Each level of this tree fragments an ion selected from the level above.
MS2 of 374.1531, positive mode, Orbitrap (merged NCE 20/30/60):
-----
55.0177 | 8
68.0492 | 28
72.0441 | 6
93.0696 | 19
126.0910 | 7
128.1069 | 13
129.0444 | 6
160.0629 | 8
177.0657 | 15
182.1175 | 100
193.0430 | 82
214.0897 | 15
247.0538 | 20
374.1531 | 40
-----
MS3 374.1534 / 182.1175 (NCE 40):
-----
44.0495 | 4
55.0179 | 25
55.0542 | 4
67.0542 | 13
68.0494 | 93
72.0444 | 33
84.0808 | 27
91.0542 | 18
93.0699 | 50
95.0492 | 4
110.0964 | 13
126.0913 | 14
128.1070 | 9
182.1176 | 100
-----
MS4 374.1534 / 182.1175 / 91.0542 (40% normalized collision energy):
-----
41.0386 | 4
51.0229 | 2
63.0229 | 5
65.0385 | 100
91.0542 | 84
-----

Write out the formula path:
C19H24N3O3S+, minus C9H8N2OS gives C10H16NO2+, minus C3H9NO2 gives C7H7+
{"adduct": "[M+H]+", "formula": "C19H23N3O3S", "smiles": "O=C(CCSCc1nc(=O)c2ccccc2[nH]1)N1C2CCC1CC(O)C2"}
